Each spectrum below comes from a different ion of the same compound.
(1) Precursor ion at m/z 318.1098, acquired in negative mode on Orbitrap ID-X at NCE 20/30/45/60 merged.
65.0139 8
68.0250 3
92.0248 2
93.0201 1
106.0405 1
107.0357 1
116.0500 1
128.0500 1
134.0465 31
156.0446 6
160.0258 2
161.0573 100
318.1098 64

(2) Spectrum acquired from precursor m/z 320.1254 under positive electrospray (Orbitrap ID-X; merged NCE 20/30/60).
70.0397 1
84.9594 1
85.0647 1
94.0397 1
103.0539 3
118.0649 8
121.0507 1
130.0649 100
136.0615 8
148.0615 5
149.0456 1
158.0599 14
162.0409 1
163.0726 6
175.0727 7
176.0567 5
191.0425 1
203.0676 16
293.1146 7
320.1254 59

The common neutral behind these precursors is 319.1171 from 318.1098 as [M-H]-; 319.1181 from 320.1254 as [M+H]+.
Formula: C16H13N7O
Fragments: from the [M-H]- precursor, 161.0573 C6H5N6-; 156.0446 C10H6NO-
Smiles: c12ccccc1ccn2CC(=O)Nc1cc(-n2cncn2)ncn1
